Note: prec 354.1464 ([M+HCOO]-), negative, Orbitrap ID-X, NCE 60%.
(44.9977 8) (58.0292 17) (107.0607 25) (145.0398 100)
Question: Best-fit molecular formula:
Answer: C18H19N3O2
Question: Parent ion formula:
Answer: C19H20N3O4-
Question: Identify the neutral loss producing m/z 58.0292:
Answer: C17H16N2O3
Question: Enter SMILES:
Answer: O=C(CC1Nc2ccccc2NC1=O)NCCc1ccccc1
